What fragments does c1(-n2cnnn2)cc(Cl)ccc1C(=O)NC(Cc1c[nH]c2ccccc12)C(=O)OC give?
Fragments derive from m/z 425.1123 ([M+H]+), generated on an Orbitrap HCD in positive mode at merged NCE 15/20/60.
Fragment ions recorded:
big peaks (30-100%) | 202.0861 160.0754 179.0004
mid-size peaks (5-30%) | 123.9943 196.0270 130.0649 170.0598 145.0517
